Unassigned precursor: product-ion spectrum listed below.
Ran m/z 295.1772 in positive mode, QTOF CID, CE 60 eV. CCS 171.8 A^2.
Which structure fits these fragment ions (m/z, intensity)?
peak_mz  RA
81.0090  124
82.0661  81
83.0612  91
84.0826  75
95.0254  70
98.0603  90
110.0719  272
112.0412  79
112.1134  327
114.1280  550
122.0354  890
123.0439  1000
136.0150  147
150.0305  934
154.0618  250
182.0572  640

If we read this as [M+H]+, the neutral should be 295.1772 - 1.0073 = 294.1699 Da.
Considering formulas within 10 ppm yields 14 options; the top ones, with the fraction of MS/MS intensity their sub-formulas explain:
C14H22N4O3 +2.5 ppm, 100%
C9H23ClN8O +5.4 ppm, 76%
C8H23N8O2P +6.0 ppm, 78%
The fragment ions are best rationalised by C14H22N4O3 (delta +2.5 ppm, RDBE 6).
MS2 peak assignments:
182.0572 C7H8N3O3+, loss of C7H15N
154.0618 C6H8N3O2+, loss of C8H15NO
150.0305 C6H4N3O2+, loss of C8H19NO
136.0150 C5H2N3O2+, loss of C9H21NO
122.0354 C5H4N3O+, loss of C9H19NO2
114.1280 C7H16N+, loss of C7H7N3O3
112.1134 C7H14N+, loss of C7H9N3O3
110.0719 C5H8N3+, loss of C9H15NO3
83.0612 C4H7N2+, loss of C10H16N2O3
Explained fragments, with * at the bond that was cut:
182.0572 *C(=O)Nc1cc(C(=O)OC)n(C)n1
154.0618 *Nc1cc(C(=O)OC)n(C)n1
150.0305 *C(=O)Nc1cc(C(*)=O)n(C)n1
114.1280 *N1CCCCCCC1
Solution: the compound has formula C14H22N4O3 and SMILES COC(=O)c1cc(NC(=O)N2CCCCCCC2)nn1C.
